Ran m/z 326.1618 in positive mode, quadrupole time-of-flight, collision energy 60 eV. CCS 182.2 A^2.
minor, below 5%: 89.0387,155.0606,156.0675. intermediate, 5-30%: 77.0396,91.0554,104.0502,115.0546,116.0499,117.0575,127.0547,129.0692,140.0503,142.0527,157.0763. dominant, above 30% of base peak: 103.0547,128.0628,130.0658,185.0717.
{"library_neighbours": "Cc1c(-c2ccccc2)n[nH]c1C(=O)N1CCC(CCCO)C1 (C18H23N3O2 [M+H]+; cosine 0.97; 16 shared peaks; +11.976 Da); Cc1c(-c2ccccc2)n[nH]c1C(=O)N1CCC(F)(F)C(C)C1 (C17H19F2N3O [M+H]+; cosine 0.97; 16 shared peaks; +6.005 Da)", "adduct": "[M+H]+", "neutral_mass": "325.1539", "candidate_formulas": "C11H25Cl2N7 (-1.0 ppm), C17H19N5O2 (+2.0 ppm), C14H23ClF3N3 (+3.9 ppm), C16H23NO6 (+6.1 ppm), C14H20F5N3 (-9.9 ppm); 31 CHNOPSFCl formulas within 10 ppm", "formula": "C17H19N5O2", "smiles": "CC(=O)NC(C)(C)c1noc(-c2[nH]nc(-c3ccccc3)c2C)n1", "name": "N-{2-[5-(4-methyl-3-phenyl-1H-pyrazol-5-yl)-1,2,4-oxadiazol-3-yl]propan-2-yl}acetamide"}
